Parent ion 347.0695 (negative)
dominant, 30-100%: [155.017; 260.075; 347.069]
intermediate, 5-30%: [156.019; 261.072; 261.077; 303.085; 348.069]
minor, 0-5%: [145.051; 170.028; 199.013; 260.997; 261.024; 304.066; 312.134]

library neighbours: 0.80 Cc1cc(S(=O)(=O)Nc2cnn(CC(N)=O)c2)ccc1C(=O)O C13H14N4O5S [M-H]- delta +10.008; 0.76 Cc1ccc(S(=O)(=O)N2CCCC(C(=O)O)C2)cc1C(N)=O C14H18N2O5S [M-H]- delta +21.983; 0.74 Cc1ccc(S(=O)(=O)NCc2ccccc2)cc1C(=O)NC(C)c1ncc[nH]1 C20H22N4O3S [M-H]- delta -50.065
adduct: [M-H]-
candidate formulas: C18H13N4O2P (-2.4 ppm), C16H16N2O5S (-3.5 ppm), C11H22ClO8P (+7.7 ppm), C11H16N4O7S (+8.1 ppm); 113 CHNOPSFCl formulas within 10 ppm
formula: C16H16N2O5S
fragments: 261.072 C13H13N2O2S-, 260.075 C14H14NO2S-, 155.017 C7H7O2S-
smiles: Cc1c(C(=O)O)cccc1S(=O)(=O)NC(C(N)=O)c1ccccc1
instrument: Bruker timsTOF Pro 2
collision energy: 20 eV
ccs: 190.6
